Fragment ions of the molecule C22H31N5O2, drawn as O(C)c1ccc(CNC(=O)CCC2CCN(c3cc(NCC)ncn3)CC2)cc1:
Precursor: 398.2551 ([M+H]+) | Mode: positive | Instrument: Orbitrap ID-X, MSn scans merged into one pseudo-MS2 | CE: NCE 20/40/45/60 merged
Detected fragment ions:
m/z 121.065   999; 78.046   640; 91.054   290; 398.255   184; 77.039   166; 65.039   136; 261.171   131; 51.023   110; 95.049   99; 52.031   81; 106.041   46; 105.045   34; 120.080   24
